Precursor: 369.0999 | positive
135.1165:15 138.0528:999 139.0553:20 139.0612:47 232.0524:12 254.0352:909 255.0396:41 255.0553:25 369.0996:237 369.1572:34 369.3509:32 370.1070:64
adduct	[M+Na]+
formula	C16H18N4O3S
name	1-({5-[(4-methylphenyl)methyl]-1,3,4-thiadiazol-2-yl}carbamoyl)pyrrolidine-3-carboxylic acid
smiles	O=C(O)C1CCN(C(=O)Nc2nnc(Cc3ccc(C)cc3)s2)C1
instrument	Bruker timsTOF Pro 2
collision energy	20 eV
ccs	196.9
